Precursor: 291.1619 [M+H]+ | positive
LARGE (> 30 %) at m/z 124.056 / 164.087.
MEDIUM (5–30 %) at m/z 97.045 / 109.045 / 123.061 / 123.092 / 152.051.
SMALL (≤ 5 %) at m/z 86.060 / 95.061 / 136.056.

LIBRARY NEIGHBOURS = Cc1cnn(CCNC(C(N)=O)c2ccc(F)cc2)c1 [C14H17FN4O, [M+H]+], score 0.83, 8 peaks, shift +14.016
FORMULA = C15H19FN4O
FRAGMENTS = 164.087 C10H11FN+, 124.056 C7H7FN+, 123.092 C7H11N2+, 109.045 C7H6F+, 97.045 C6H6F+
DIAGNOSTIC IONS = 109.045 = fluorobenzyl
RDBE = 8
SMILES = Cc1cnn(CC(C)NC(C(N)=O)c2ccc(F)cc2)c1
INSTRUMENT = Bruker timsTOF Pro 2
COLLISION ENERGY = 40 eV
CCS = 165.4
